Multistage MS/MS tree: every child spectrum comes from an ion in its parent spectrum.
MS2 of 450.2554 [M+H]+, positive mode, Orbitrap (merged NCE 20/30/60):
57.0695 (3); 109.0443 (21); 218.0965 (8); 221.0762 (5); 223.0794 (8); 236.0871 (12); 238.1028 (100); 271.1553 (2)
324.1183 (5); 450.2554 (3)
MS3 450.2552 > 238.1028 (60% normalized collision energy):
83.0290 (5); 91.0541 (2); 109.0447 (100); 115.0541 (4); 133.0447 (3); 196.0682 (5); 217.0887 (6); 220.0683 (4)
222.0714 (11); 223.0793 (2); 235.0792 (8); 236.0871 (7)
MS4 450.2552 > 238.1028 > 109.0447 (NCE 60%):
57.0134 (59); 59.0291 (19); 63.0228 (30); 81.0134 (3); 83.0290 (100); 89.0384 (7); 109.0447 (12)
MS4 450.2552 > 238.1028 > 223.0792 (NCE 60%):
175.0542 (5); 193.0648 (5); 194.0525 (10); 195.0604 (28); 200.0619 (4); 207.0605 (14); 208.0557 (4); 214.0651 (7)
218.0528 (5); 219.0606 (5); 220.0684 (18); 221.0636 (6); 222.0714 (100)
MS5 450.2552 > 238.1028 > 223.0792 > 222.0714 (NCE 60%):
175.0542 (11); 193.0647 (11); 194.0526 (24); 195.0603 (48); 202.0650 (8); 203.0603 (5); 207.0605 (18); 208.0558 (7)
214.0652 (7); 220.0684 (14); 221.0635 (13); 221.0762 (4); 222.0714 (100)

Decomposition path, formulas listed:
C27H33FN3O2+ -(C11H20N2O2)-> C16H13FN+ -(C9H7N)-> C7H6F+
C27H33FN3O2+ -(C11H20N2O2)-> C16H13FN+ -(CH3)-> C15H10FN+ -(H)-> C15H9FN+
formula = C27H32FN3O2
smiles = O=C(NCC1CCCO1)C1CCN(Cc2cc3ccccc3n2Cc2ccc(F)cc2)CC1
name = 1-({1-[(4-FLUOROPHENYL)METHYL]-1H-INDOL-2-YL}METHYL)-N-[(OXOLAN-2-YL)METHYL]PIPERIDINE-4-CARBOXAMIDE
